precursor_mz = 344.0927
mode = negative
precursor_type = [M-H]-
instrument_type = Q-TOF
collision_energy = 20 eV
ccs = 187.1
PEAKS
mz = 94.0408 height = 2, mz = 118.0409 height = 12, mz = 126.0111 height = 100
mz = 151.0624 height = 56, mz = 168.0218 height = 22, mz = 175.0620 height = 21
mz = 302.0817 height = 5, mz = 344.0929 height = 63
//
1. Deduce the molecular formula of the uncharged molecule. C16H16ClN5O2
2. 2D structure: CNC(=O)c1ccc(NC2CC(=O)N(c3ccccc3Cl)C2)nn1
